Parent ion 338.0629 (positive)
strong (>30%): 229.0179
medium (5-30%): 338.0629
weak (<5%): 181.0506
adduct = [M+Na]+
formula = C17H14FNO2S
precursor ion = C17H14FNNaO2S+
groups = benzene ring; aryl fluoride
smiles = O=S(Cc1cccc(F)c1)Cc1cc(-c2ccccc2)on1
name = 3-{[(3-fluorophenyl)methanesulfinyl]methyl}-5-phenyl-1,2-oxazole
instrument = Bruker timsTOF Pro 2
collision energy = 20 eV
ccs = 183.1
